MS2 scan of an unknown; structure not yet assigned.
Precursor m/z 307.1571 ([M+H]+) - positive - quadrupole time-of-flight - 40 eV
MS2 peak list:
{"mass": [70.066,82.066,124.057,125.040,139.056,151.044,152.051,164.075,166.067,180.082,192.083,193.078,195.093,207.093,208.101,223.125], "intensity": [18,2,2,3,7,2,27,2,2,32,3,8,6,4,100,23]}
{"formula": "C15H19FN4O2", "smiles": "COc1cc(F)ccc1N1CCN(Cc2nnc(C)o2)CC1"}
